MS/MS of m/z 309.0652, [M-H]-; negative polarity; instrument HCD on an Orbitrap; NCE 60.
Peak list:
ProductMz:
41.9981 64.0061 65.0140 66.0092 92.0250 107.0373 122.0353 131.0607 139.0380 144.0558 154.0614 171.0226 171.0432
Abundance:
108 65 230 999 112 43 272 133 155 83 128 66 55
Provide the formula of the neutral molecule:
C12H14N4O4S
Functional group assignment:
methoxy; aniline nitrogen; sulfonamide; benzene ring; pyrimidine
Can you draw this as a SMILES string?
COc1cc(NS(=O)(=O)c2ccc(N)cc2)nc(OC)n1
Substance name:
sulfadimethoxine
